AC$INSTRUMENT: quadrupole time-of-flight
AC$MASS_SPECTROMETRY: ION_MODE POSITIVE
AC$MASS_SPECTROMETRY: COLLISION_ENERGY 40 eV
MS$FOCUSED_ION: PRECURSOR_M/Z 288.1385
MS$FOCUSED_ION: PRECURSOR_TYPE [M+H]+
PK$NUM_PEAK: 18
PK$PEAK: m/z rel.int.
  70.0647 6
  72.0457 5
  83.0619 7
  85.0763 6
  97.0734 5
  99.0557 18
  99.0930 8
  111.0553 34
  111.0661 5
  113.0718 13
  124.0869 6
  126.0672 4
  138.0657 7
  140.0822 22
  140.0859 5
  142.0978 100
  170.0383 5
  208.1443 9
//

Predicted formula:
C12H21N3O3S
What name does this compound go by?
7-[(3-methylcyclobutyl)methanesulfonyl]-octahydroimidazo[1,5-a]pyrazin-3-one
Propose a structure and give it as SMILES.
CC1CC(CS(=O)(=O)N2CCN3C(=O)NCC3C2)C1
